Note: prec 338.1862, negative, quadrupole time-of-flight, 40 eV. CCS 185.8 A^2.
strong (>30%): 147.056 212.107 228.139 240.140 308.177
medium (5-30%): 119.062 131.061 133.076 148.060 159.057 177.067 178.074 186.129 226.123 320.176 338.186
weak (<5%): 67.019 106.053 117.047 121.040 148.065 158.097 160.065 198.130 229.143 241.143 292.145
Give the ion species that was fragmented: [M-H]-
Formula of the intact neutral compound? C20H25N3O2
Which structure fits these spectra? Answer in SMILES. CC1(C)CN(C(=O)C2CCCOC2c2ncc[nH]2)Cc2ccccc21
Annotated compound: 2-[(2R,3R)-2-(1H-imidazol-2-yl)oxane-3-carbonyl]-4,4-dimethyl-1,2,3,4-tetrahydroisoquinoline
